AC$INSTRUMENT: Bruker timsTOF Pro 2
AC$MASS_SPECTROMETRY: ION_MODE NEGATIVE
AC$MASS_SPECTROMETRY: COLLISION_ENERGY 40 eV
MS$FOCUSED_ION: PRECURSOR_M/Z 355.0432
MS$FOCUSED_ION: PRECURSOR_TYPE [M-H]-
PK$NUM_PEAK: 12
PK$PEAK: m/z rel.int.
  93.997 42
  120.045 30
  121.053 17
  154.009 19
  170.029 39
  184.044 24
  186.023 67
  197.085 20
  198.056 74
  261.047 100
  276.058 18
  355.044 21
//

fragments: 261.047 C13H11NO3S-; 186.023 C7H8NO3S-; 170.029 C7H8NO2S-; 154.009 C7H6O2S-; 93.997 CH4NO2S-
formula: C14H16N2O5S2
rdbe: 8
smiles: CNS(=O)(=O)c1ccc(Oc2ccc(S(=O)(=O)NC)cc2)cc1
